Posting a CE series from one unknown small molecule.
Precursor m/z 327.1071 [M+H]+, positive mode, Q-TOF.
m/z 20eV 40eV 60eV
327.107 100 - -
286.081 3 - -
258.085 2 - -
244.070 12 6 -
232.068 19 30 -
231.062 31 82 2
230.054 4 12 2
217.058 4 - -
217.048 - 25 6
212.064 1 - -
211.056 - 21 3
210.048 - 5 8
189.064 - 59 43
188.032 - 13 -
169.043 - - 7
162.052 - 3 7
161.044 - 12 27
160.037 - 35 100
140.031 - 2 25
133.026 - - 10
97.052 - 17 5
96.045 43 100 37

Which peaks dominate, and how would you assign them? 244.070 C10H9F3N3O+, 230.054 C9H7F3N3O+. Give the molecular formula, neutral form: C14H13F3N4O2. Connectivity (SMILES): Cc1cc(Cn2c(=O)c3c(C(F)(F)F)cc(C)nc3n2C)on1.
